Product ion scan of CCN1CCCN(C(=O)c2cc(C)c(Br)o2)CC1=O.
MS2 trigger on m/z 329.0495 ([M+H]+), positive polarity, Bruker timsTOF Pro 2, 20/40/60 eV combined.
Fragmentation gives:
above 30% of base peak: 141.1028 [C7H13N2O+] / 186.9395 [C6H4BrO2+] / 329.0500 [C13H18BrN2O3+] | 5-30%: 130.9495 [C4H4Br+] / 243.9976 [C9H11BrNO2+] / 258.0134 [C10H13BrNO2+] / 301.0550 [C12H18BrN2O2+] | below 5%: 84.0804 [C5H10N+] / 86.0963 [C5H12N+] / 240.0025 [C10H11BrNO+] / 272.0285 [C11H15BrNO2+]
CCS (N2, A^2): 165.5
